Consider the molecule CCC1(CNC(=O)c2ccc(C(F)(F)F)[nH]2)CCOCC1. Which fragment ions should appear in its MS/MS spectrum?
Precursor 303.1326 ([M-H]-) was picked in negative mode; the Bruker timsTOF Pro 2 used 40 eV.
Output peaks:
134.022   999 / 303.134   770 / 94.011   140 / 133.014   106 / 161.010   101 / 283.127   72 / 190.035   70 / 114.016   42
CCS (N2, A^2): 169.2
